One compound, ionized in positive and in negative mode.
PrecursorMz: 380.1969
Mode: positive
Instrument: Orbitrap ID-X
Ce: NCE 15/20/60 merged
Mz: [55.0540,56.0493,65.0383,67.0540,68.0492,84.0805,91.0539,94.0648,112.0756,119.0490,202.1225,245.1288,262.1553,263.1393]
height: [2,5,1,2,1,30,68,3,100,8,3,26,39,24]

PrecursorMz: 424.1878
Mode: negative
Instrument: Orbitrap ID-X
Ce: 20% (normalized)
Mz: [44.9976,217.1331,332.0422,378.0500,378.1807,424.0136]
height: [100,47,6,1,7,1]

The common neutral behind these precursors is 379.1896 from 380.1969 as [M+H]+, 379.1896 from 424.1878 as [M+HCOO]-.
- Top-ranked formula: C22H25N3O3
- Give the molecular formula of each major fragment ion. from the [M+H]+ precursor, 262.1553 C14H20N3O2+; 245.1288 C14H17N2O2+; 112.0756 C6H10NO+; 91.0539 C7H7+; 84.0805 C5H10N+
- Tentative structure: O=C(NCc1ccccc1)C1CCN(C(=O)NC2COc3ccccc32)CC1
